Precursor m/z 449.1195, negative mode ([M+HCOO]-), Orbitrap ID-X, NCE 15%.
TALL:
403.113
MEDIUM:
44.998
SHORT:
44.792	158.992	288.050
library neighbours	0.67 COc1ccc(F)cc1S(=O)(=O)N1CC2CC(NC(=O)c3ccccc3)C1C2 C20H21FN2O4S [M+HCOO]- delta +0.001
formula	C20H21FN2O4S
precursor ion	C21H22FN2O6S-
fragments	403.113 C20H20FN2O4S-, 288.050 C15H11FNO2S-
neutral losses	CH2O2 (formic acid from the adduct) to 403.113
groups	amide, sulfone, methoxy, benzene ring, indole, aryl fluoride
smiles	COCCCNC(=O)Cn1cc(S(=O)(=O)c2ccc(F)cc2)c2ccccc21
